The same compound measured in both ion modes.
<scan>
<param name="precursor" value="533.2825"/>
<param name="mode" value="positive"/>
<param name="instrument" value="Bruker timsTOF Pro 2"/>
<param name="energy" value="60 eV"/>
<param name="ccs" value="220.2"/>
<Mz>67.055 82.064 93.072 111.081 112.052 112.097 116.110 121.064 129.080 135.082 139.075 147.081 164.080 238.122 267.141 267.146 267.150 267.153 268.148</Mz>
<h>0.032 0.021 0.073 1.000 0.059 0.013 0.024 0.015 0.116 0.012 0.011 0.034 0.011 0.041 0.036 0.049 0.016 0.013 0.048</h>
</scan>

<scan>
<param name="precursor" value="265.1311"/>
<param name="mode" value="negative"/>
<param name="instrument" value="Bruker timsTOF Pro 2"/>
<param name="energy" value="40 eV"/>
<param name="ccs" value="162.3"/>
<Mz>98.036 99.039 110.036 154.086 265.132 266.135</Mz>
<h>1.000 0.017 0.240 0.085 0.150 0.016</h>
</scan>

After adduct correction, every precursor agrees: 266.1376 from 533.2825 as [2M+H]+; 266.1384 from 265.1311 as [M-H]-.
formula	C12H18N4O3
fragments	from the [2M+H]+ precursor, 267.146 C12H19N4O3+; 147.081 C10H11O+; 112.052 C4H6N3O+; 111.081 C7H11O+; 93.072 C7H9+
smiles	CC1(C(=O)NCCc2n[nH]c(=O)[nH]2)CC2CCC1O2
